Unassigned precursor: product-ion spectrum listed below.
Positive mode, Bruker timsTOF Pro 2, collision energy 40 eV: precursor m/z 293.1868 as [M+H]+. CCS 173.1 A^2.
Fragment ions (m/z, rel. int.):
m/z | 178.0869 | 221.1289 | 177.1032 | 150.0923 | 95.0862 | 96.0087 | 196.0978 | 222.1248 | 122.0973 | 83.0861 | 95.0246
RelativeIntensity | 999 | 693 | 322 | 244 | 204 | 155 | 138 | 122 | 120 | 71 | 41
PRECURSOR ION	C16H25N2O3+
FORMULA	C16H24N2O3
GROUPS	amide
SMILES	CC1CCOCCN1C(=O)c1coc(C2CCCCC2)n1
